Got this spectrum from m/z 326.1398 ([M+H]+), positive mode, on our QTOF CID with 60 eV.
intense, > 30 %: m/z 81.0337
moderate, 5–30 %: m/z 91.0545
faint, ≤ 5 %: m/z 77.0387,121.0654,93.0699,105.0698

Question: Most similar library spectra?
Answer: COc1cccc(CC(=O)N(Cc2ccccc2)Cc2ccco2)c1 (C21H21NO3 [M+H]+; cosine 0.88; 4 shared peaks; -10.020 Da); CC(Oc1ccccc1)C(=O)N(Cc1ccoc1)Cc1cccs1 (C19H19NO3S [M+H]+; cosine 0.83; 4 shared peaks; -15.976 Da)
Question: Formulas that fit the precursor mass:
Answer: C14H22F3NO2S (+0.6 ppm), C19H19NO4 (+3.4 ppm), C14H28ClNOS2 (+7.5 ppm); 42 CHNOPSFCl formulas within 10 ppm
Question: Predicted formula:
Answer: C19H19NO4
Question: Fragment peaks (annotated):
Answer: 91.0545 C7H7+, 81.0337 C5H5O+
Question: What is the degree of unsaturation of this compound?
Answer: 11
Question: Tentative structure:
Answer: c1ccoc1CN(Cc1ccco1)C(=O)COc1ccc(C)cc1
Question: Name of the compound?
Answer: N,N-bis[(furan-2-yl)methyl]-2-(4-methylphenoxy)acetamide
